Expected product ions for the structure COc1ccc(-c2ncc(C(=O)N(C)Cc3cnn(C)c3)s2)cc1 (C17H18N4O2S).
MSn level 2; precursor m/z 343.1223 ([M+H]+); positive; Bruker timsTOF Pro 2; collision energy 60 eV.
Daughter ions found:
{95.061 -> 999 [C5H7N2+]; 134.061 -> 431; 149.030 -> 814 [C8H7NS+]; 151.023 -> 516; 164.030 -> 150; 177.025 -> 849; 192.049 -> 625 [C10H10NOS+]; 204.037 -> 135 [C10H8N2OS+]}
